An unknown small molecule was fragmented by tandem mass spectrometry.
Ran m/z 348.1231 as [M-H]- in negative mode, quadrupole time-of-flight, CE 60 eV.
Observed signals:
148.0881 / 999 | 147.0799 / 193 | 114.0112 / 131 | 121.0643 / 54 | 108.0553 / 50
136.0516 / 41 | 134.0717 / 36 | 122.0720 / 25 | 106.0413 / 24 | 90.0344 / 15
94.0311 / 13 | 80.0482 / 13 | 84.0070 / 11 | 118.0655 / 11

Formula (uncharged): C16H20ClN5O2. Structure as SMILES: O1C(CNC(=O)c2cc(Cl)cn2C)CCC1c1nc(C2CC2)n[nH]1.
